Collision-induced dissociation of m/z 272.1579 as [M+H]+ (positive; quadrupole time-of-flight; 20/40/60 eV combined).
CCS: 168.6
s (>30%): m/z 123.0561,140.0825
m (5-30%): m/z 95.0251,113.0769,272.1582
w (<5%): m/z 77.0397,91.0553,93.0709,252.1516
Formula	C13H19F2N3O
Smiles	C1CC(C)(NC(=O)c2cn(CC)cn2)CCC1(F)F
